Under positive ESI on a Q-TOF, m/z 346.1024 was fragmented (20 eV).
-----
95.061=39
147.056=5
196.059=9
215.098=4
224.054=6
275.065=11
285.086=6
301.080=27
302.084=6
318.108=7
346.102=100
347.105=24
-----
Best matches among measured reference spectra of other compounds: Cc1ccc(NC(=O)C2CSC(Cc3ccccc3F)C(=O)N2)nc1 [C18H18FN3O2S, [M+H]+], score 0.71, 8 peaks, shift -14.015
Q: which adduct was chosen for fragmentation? [M+H]+
Elemental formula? C17H16FN3O2S
Ion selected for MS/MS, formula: C17H17FN3O2S+
For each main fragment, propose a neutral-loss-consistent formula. 301.080 C16H14FN2OS+; 196.059 C10H11FNS+; 95.061 C5H7N2+
Losses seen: CH3NO (formamide (or NH3 + CO)) to 301.080
Which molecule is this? 6-[(2-fluorophenyl)methyl]-5-oxo-N-(pyridin-2-yl)thiomorpholine-3-carboxamide
Suggested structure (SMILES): O=C(Nc1ccccn1)C1CSC(Cc2ccccc2F)C(=O)N1
